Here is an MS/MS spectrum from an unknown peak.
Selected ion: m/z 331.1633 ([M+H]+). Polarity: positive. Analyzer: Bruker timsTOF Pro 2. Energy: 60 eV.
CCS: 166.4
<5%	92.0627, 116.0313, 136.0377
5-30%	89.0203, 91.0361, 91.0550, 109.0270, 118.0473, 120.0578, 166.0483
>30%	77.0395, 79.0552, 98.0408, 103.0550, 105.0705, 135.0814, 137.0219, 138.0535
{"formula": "C16H21F3N2O2", "smiles": "COc1ccccc1CCN(C)C(=O)C1CNCC1C(F)(F)F"}
